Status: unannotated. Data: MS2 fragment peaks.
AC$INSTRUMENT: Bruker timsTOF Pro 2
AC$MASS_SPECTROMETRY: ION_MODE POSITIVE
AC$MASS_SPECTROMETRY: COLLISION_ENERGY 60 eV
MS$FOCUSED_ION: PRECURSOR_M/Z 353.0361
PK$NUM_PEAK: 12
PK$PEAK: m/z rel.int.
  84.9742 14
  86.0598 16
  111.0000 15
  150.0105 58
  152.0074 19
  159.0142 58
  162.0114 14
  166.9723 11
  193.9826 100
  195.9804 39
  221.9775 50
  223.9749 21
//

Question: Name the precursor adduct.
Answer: [M+H]+
Question: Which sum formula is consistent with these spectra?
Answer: C15H13ClN2O4S
Question: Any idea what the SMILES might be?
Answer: O=C(O)C1COCCN1C(=O)c1csc(-c2cccc(Cl)c2)n1
